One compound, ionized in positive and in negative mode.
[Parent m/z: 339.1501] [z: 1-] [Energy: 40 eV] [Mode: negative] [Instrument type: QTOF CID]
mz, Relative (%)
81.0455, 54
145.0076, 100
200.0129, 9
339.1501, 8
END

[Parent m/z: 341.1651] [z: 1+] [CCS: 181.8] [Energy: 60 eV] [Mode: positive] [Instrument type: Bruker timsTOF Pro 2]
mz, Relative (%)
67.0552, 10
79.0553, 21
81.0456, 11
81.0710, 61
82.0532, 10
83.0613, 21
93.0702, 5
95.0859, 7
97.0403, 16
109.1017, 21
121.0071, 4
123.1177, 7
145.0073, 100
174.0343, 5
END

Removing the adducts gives 340.1574 from 339.1501 as [M-H]-, 340.1578 from 341.1651 as [M+H]+.
1. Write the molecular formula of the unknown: C15H24N4O3S
2. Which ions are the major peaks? from the [M+H]+ precursor, 145.0073 C4H5N2O2S+; 109.1017 C8H13+; 83.0613 C4H7N2+; 81.0710 C6H9+; 79.0553 C6H7+
3. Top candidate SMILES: Cn1cc(S(=O)(=O)NCC(=O)N2CC(C)(C)C3CCCC32)cn1
